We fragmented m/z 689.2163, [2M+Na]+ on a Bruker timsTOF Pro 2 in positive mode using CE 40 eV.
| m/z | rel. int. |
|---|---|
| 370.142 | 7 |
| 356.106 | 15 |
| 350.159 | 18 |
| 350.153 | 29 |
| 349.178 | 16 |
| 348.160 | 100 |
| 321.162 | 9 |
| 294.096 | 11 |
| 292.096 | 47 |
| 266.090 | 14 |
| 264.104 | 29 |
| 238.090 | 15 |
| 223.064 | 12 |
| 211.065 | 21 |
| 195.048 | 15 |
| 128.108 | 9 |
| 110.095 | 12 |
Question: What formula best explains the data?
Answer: C16H16FN3O4
Question: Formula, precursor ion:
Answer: C32H32F2N6NaO8+
Question: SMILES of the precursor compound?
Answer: Cc1nnc(C2COCCN2C(=O)C2Cc3cc(F)ccc3O2)o1
